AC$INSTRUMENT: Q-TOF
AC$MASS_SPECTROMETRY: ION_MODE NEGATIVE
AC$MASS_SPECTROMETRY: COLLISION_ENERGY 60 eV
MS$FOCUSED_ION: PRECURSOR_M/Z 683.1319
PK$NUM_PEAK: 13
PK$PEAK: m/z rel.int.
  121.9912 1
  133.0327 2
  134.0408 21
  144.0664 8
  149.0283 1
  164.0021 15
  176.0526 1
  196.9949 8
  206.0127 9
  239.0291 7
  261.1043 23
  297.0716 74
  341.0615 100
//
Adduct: [2M-H]-
Formula: C14H15FN2O5S
Precursor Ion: C28H29F2N4O10S2-
Fragments: 341.0615 C14H14FN2O5S-, 297.0716 C13H14FN2O3S-, 134.0408 C8H5FN-
Smiles: O=C(O)CC1COCCN1S(=O)(=O)c1c[nH]c2cccc(F)c12
Name: 2-{4-[(4-fluoro-1H-indol-3-yl)sulfonyl]morpholin-3-yl}acetic acid
